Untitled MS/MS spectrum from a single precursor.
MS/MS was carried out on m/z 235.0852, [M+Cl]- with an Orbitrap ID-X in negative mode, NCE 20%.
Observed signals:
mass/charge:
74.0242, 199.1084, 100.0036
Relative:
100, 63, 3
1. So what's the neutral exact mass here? 200.1161
2. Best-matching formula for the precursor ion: C9H16ClN2O3-
3. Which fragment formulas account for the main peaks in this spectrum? 199.1084 C9H15N2O3-, 74.0242 C2H4NO2-
4. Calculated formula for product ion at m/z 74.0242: C2H4NO2-
5. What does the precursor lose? ClH (hydrogen chloride) to 199.1084
6. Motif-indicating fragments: 74.0242 = glycinate
7. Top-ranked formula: C9H16N2O3
8. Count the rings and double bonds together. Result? 3
9. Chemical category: Organic acids and derivatives / Carboxylic acids and derivatives
10. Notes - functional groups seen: carboxylic acid, urea
11. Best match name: N-[(CYCLOHEXYLAMINO)CARBONYL]GLYCINE
12. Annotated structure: N(CC(=O)O)C(=O)NC1CCCCC1
